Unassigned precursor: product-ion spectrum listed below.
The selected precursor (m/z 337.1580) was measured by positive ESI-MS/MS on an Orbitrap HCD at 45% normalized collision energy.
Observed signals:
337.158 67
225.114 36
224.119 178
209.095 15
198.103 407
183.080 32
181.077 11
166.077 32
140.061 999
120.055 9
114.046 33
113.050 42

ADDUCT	[M+H]+
PRECURSOR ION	C15H19F2N6O+
FORMULA	C15H18F2N6O
SMILES	CC(C)c1nc(N2CCN(c3ncncc3F)CC2)[nH]c(=O)c1F
NAME	5-fluoro-2-[4-(5-fluoropyrimidin-4-yl)piperazin-1-yl]-6-(propan-2-yl)-3,4-dihydropyrimidin-4-one
